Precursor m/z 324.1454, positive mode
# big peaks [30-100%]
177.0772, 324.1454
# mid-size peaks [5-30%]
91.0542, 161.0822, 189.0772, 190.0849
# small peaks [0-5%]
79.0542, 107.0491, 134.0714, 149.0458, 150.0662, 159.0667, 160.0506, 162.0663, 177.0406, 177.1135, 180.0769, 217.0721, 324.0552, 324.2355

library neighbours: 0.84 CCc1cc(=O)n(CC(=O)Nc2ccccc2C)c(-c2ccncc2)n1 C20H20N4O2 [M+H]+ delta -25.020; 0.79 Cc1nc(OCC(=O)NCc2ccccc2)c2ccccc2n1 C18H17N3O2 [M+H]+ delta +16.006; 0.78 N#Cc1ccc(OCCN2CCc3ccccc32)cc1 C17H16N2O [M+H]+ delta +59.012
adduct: [M+H]+
neutral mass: 323.1382
formula: C17H17N5O2
smiles: O=C(Cn1cnc2nc3n(c2c1=O)CCC3)NCc1ccccc1
name: N-benzyl-2-(4-oxo-4,6,7,8-tetrahydro-3H-pyrrolo[2,1-f]purin-3-yl)acetamide
instrument: Orbitrap ID-X
collision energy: NCE 20/60 merged
